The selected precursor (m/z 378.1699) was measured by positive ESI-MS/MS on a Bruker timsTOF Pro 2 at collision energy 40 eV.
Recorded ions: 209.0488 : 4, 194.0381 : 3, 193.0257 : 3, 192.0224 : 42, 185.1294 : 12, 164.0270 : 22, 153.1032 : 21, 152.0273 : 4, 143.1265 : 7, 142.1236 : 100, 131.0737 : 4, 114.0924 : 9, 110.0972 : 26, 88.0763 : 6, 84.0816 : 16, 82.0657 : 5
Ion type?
[M+H]+
What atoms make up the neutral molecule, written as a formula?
C18H24ClN5O2
functional_groups:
amide; methoxy; tertiary amine; benzene ring; piperidine; aryl chloride
What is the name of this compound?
1-(3-chlorophenyl)-N-[1-(2-methoxyethyl)piperidin-3-yl]-5-methyl-1H-1,2,3-triazole-4-carboxamide
SMILES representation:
COCCN1CCCC(NC(=O)c2nnn(-c3cccc(Cl)c3)c2C)C1
